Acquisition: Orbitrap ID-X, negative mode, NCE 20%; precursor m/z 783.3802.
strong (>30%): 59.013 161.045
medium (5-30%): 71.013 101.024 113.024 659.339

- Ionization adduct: [M+HCOO]-
- Deduce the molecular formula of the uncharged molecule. C38H58O14
- What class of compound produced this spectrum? Lipids and lipid-like molecules > Steroids and steroid derivatives > Steroid lactones
- Natural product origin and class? Terpenoids > Steroids
- Substructures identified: ester; lactone; alcohol; methoxy; glycoside; steroid-type tetracycle
- Common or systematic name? Urechitoxin
- Suggested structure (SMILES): COC1CC(OC2CCC3(C)C(CCC4C3CCC3(C)C(C5=CC(=O)OC5)C(OC(C)=O)CC43O)C2)OC(C)C1OC1OC(CO)C(O)C(O)C1O
- Taxonomic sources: Pentalinon luteum, Nerium oleander
